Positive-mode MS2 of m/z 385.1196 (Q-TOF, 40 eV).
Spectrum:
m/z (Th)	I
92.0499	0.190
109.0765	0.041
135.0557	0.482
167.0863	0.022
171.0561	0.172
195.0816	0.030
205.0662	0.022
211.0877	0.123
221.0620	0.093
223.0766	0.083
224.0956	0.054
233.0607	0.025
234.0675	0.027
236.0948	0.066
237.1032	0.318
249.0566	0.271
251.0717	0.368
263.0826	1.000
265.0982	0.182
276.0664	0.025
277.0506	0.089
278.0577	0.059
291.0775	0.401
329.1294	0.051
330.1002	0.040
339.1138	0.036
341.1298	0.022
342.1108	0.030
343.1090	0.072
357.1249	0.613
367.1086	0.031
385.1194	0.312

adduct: [M+H]+
precursor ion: C23H17N2O4+
neutral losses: CO (carbon monoxide) to 357.1249
formula: C23H16N2O4
name: 1-(3-hydroxyphenyl)-2-(5-methylpyridin-2-yl)-1H,2H,3H,9H-chromeno[2,3-c]pyrrole-3,9-dione
smiles: Cc1ccc(N2C(=O)c3oc4ccccc4c(=O)c3C2c2cccc(O)c2)nc1
